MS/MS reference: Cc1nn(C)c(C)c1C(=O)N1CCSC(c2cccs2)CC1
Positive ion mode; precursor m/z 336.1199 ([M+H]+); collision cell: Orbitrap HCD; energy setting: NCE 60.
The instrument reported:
strong (>30%): 137.0706
medium (5-30%): 88.0212 123.0259
weak (<5%): 44.9792 56.0492 79.0539 111.0913 116.0161 166.0974
